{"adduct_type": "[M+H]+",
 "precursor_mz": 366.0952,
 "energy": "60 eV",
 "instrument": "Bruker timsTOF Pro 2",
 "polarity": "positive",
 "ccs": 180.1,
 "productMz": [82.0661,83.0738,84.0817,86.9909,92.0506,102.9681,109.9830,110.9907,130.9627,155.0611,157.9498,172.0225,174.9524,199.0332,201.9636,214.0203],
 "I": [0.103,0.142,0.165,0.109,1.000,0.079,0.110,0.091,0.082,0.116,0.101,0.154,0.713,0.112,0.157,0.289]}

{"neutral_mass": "365.0868", "precursor_ion": "C16H20N3O3S2+", "fragments": "201.9636 C6H4NO3S2+; 174.9524 C5H3O3S2+; 92.0506 C6H6N+; 84.0817 C5H10N+; 83.0738 C5H9N+", "diagnostic_ions": "84.0817 = tetrahydropyridinium (piperidine type)", "formula": "C16H19N3O3S2", "rdbe": "9", "groups": "amide, sulfonamide, pyridine, piperidine, thiophene", "smiles": "O=C(NCc1ccccn1)c1sccc1S(=O)(=O)N1CCCCC1"}
